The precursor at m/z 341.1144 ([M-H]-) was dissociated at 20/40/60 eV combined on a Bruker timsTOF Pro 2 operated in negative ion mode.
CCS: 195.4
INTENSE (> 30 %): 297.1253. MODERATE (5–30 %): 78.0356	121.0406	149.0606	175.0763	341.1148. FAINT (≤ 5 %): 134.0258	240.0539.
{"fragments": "297.1253 C17H17N2O3-; 175.0763 C11H11O2-; 149.0606 C9H9O2-; 121.0406 C6H5N2O-; 78.0356 C5H4N-", "formula": "C18H18N2O5", "rdbe": "11", "groups": "carboxylic acid; amide; benzene ring; pyridine", "smiles": "CCC(NC(=O)c1cccc(C(=O)O)n1)c1ccc2c(c1)OCCO2"}
